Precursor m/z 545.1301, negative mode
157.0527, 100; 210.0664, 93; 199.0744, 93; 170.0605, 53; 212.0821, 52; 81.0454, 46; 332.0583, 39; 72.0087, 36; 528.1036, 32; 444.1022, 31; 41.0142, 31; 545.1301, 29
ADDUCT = [M-H]-
FORMULA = C25H22ClF3N6O3
CLASS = Amino acids, peptides, and analogues
SMILES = Cc1ccn(-c2cc(Cl)ccc2C(Oc2cc(-c3ccc(CC(N)C(=O)O)cc3)nc(N)n2)C(F)(F)F)n1
NAME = Telotristat
INSTRUMENT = Orbitrap ID-X, MSn scans merged into one pseudo-MS2
COLLISION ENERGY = NCE 20/30/40/60 merged
